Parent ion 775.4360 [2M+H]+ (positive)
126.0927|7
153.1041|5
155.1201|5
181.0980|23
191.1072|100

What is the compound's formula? C21H29N3O4
PRECURSOR_FORMULA: C42H59N6O8+
Peak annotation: 191.1072 C12H15O2+; 181.0980 C9H13N2O2+; 153.1041 C8H13N2O+; 126.0927 C7H12NO+
Compound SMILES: C12CN(C)C(=O)C1CCCN2C(=O)NCc1cc(CC=C)c(OC)c(OC)c1
MS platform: Bruker timsTOF Pro 2
Collision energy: 60 eV
Collision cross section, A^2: 263.8
